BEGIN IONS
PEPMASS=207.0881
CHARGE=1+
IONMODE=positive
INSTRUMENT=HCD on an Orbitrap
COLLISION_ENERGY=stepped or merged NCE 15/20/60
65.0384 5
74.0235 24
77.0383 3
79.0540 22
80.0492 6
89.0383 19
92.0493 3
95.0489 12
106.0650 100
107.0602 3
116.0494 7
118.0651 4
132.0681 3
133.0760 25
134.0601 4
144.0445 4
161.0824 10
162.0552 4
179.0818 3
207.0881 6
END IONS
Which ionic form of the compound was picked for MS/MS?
[M+H]+
What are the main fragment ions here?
89.0383 C7H5+; 79.0540 C6H7+; 74.0235 C2H4NO2+
Calculated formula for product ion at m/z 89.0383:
C7H5+
Neutral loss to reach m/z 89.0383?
C2H6N4O2
Candidate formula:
C9H10N4O2
Hydrogen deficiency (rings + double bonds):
7
Annotated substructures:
carboxylic acid, primary amine, benzene ring
Report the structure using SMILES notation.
[N-]=[N+]=Nc1ccc(CC(N)C(=O)O)cc1
So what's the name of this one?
4-Azido-L-phenylalanine
